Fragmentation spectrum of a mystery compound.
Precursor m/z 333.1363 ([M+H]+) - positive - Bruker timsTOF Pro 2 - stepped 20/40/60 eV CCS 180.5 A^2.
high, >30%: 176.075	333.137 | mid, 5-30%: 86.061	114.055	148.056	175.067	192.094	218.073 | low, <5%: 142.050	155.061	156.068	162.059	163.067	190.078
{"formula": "C16H17FN4O3", "groups": "amide; lactam; benzene ring; morpholine; imidazole; aryl fluoride", "smiles": "O=C(CN1CCOCC1=O)NCc1ccc(-n2ccnc2)c(F)c1", "name": "N-{[3-fluoro-4-(1H-imidazol-1-yl)phenyl]methyl}-2-(3-oxomorpholin-4-yl)acetamide"}
